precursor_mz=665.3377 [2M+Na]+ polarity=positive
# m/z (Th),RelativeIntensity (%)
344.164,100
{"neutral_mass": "321.1740", "formula": "C18H24FNO3", "instrument": "Bruker timsTOF Pro 2", "collision_energy": "40 eV", "ccs": "267.3"}
